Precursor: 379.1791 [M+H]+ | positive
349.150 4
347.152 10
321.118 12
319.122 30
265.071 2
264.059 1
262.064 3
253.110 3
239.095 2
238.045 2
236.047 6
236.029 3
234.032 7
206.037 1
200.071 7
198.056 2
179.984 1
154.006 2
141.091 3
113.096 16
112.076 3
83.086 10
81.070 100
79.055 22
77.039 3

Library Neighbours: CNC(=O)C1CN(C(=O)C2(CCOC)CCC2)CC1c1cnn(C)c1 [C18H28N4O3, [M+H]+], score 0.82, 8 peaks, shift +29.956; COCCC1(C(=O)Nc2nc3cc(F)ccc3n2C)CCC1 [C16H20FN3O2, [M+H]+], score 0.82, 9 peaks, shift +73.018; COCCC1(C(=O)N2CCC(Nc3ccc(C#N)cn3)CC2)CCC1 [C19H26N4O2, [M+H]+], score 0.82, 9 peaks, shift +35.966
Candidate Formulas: C18H26N4O3S (-2.0 ppm), C20H27ClN2O3 (+2.1 ppm), C16H28F5O2P (-7.6 ppm), C11H20F2N10O3 (+8.0 ppm); 83 CHNOPSFCl formulas within 10 ppm
Formula: C20H27ClN2O3
Neutral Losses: CH4O (methanol) to 347.152
Diagnostic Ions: 77.039 = phenyl
Name: N-[2-chloro-5-(piperidine-1-carbonyl)phenyl]-1-(2-methoxyethyl)cyclobutane-1-carboxamide
Smiles: COCCC1(C(=O)Nc2cc(C(=O)N3CCCCC3)ccc2Cl)CCC1
Instrument: Bruker timsTOF Pro 2
Collision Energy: 40 eV
Ccs: 193.1
